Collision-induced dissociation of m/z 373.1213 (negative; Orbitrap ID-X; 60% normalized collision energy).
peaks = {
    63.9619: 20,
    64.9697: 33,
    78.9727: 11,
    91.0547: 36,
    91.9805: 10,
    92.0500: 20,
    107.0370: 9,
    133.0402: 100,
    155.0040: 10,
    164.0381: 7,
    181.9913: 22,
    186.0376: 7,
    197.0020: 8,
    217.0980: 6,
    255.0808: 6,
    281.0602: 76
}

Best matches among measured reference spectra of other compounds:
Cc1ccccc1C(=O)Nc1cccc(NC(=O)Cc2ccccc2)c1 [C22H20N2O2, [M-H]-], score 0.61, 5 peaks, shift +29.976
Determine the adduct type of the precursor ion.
[M-H]-
What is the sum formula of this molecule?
C19H22N2O4S
Product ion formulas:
281.0602 C12H13N2O4S-; 181.9913 C7H4NO3S-; 92.0500 C6H6N-; 91.9805 CH2NO2S-; 91.0547 C7H7-; 78.9727 HNO2S-; 64.9697 HO2S-; 63.9619 O2S-
Can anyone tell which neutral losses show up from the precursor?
C7H8 (toluene) to 281.0602
Please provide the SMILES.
O=C(Cc1ccccc1)Nc1ccc(S(=O)(=O)NCC2CCCO2)cc1
